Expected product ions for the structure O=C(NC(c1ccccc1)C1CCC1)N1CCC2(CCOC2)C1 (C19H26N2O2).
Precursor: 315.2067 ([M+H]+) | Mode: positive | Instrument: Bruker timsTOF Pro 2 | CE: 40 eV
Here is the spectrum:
strong (>30%): 91.0550
medium (5-30%): 128.1080 145.1017 171.1135
weak (<5%): 67.0547 110.0974 117.0708 154.0872
